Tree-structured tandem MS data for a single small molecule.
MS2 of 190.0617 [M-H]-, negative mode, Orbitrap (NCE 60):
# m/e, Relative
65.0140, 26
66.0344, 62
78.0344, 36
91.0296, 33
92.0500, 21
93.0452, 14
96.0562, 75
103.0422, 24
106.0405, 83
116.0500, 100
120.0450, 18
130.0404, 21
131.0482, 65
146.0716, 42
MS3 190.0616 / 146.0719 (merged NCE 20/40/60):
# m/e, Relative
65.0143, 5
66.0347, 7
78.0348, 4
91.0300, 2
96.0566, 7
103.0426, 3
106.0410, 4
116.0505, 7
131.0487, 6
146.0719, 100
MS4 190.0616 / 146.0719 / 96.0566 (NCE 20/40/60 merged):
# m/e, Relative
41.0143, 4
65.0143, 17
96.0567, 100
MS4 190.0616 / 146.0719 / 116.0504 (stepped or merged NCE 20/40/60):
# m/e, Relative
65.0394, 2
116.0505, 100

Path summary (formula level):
C9H8N3O2-, minus CO2 gives C8H8N3-, minus C4H2 gives C4H6N3-
C9H8N3O2-, minus CO2 gives C8H8N3-, minus H2N2 gives C8H6N-
formula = C9H9N3O2
smiles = Cc1cc2ncc(C(=O)O)c(C)n2n1
